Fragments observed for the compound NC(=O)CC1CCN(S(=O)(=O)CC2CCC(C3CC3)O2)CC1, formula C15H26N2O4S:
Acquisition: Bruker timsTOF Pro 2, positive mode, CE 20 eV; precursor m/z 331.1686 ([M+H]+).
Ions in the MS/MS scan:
- Major (> 30 %): 79.0548 [C6H7+], 107.0860 [C8H11+], 126.0923 [C7H12NO+], 143.1188 [C7H15N2O+], 249.1971, 250.1831, 313.1585 [C15H25N2O3S+], 314.1433 [C15H24NO4S+], 331.1702 [C15H27N2O4S+]
- Moderate (5–30 %): 125.0967 [C8H13O+], 125.1081 [C7H13N2+], 205.0649, 234.1864, 267.2074, 270.1175 [C13H20NO3S+], 289.1228 [C12H21N2O4S+]
